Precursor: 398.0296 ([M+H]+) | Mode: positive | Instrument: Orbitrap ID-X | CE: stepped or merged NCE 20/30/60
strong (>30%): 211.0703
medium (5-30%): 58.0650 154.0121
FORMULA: C17H14Cl2FN3OS
FRAGMENTS: 211.0703 C10H12FN2S+; 154.0121 C7H5FNS+; 58.0650 C3H8N+
NAME: JR-AB2-011
SMILES: CC1CN(C(=O)Nc2ccc(Cl)c(Cl)c2)C(=Nc2ccc(F)cc2)S1
